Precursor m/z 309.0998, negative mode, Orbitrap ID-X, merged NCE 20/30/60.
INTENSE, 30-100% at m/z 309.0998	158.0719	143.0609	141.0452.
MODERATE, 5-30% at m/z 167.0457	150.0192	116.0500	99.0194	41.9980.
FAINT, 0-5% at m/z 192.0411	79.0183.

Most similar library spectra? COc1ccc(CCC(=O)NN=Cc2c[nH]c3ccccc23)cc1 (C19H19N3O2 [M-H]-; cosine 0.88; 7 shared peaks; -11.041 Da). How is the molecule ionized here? [M-H]-. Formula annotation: C16H14N4O3. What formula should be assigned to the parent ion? C16H13N4O3-. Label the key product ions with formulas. 167.0457 C7H7N2O3-; 158.0719 C9H8N3-; 150.0192 C7H4NO3-; 143.0609 C9H7N2-; 141.0452 C9H5N2-; 116.0500 C8H6N-; 99.0194 C3H3N2O2-; 41.9980 CNO-. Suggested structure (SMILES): O=C(CNC(=O)c1ccco1)NN=Cc1c[nH]c2ccccc12.
